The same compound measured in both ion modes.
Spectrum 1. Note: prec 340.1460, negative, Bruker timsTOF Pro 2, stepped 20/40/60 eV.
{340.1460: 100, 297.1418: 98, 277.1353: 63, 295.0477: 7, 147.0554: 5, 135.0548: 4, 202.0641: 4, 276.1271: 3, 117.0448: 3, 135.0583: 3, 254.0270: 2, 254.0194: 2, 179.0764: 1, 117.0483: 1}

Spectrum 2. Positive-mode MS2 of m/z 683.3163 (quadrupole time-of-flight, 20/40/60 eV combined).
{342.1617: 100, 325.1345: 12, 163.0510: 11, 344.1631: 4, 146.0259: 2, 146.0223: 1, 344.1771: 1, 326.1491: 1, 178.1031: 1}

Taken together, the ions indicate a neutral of 341.1533 from 340.1460 as [M-H]-, 341.1545 from 683.3163 as [2M+H]+.
Formula	C19H20FN3O2
Fragments	from the [2M+H]+ precursor, 342.1617 C19H21FN3O2+; 325.1345 C19H18FN2O2+
Smiles	NC(=O)Nc1cccc(C(=O)N2CCCC2Cc2ccc(F)cc2)c1
